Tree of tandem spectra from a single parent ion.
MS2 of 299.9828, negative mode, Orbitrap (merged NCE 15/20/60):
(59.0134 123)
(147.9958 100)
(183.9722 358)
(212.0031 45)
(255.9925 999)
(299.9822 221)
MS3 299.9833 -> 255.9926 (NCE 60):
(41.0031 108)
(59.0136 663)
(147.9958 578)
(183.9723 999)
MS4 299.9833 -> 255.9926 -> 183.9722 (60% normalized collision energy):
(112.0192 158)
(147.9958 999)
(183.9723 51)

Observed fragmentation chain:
C12H8Cl2NO4- -(CO2)-> C11H8Cl2NO2- -(C3H4O2)-> C8H4Cl2N-
Fragmented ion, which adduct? [M-H]-
What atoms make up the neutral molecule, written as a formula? C12H9Cl2NO4
Elucidated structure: O=C(O)CCc1c(C(=O)O)[nH]c2cc(Cl)cc(Cl)c12
